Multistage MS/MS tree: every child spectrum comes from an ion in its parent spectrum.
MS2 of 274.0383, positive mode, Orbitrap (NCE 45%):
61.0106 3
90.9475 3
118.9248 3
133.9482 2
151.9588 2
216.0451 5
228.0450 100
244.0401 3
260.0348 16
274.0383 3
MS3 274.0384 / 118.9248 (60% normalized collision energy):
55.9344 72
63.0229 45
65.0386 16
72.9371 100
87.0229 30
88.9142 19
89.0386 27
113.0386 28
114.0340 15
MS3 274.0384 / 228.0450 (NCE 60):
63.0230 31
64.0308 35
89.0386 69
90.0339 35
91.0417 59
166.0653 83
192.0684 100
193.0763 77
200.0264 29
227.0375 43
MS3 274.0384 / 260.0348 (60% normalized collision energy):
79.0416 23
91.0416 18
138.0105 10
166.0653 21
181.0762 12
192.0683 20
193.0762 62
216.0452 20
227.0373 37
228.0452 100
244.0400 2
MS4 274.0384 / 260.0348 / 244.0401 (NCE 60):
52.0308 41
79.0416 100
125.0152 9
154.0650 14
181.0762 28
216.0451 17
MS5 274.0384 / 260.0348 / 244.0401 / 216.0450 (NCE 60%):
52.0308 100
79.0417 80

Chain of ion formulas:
C13H9ClN3O2+, minus NO2 gives C13H9ClN2+
C13H9ClN3O2+, minus N gives C13H9ClN2O2+, minus O gives C13H9ClN2O+, minus CO gives C12H9ClN2+
ADDUCT	[M+H]+
FORMULA	C13H8ClN3O2
SMILES	O=[N+]([O-])c1ccc2nc(-c3ccc(Cl)cc3)[nH]c2c1
